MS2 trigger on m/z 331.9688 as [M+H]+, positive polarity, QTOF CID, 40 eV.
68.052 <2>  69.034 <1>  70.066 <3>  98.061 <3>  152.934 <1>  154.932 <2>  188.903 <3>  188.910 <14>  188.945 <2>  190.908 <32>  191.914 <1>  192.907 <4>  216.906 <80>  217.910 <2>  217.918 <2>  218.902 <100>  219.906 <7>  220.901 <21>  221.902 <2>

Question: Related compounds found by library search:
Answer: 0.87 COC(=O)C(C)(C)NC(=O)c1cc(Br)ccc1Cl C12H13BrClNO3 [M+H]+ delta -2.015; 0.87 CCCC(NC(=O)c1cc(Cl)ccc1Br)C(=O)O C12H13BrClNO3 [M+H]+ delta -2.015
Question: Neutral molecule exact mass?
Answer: 330.9611
Question: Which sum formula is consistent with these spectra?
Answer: C12H11BrClNO3
Question: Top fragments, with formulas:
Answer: 216.906 C7H3BrClO+, 188.910 C6H3BrCl+, 98.061 C5H8NO+
Question: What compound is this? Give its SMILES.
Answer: C1(C(=O)O)CCN(C(=O)c2cc(Cl)ccc2Br)C1
